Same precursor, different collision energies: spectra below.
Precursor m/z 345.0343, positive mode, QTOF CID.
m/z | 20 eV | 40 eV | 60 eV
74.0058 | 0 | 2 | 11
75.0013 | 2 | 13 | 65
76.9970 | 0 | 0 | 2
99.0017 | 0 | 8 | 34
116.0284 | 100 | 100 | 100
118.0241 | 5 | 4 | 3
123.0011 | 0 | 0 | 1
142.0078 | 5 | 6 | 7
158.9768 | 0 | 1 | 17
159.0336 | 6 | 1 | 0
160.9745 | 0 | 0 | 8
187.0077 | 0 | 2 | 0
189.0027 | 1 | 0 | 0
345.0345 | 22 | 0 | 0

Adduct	[M+H]+
Fragments	116.0284 C3H6N3S+; 99.0017 C3H3N2S+
Formula	C13H14Cl2N4OS
Smiles	Cc1nnc(NC(=O)NC(C)(C)c2ccc(Cl)c(Cl)c2)s1
